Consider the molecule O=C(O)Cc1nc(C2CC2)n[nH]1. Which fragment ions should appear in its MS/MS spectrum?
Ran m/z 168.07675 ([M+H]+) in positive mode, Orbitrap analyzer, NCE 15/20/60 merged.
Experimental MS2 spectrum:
[41.03873]=4
[55.02922]=16
[68.04961]=64
[122.07121]=11
[140.08183]=100
[168.07694]=73
